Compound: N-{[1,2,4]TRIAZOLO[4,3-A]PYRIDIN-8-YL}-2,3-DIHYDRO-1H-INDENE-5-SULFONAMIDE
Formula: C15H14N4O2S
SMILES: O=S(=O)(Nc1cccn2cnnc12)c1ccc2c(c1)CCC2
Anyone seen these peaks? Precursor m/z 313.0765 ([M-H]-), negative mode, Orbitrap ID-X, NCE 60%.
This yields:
+++ (above 30% of base peak): 181.032 [C9H9O2S-]	133.051 [C6H5N4-]	132.056	132.043 [C6H4N4-]	105.033	63.962 [O2S-]
++ (5-30%): 313.076 [C15H13N4O2S-]	249.114	197.107	136.022 [C7H6NS-]	133.064	93.020
